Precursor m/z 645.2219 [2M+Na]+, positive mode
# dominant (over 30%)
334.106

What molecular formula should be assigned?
C18H17NO4
Elemental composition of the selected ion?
C36H34N2NaO8+
Instrument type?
Bruker timsTOF Pro 2
Collision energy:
40 eV
CCS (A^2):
250.6
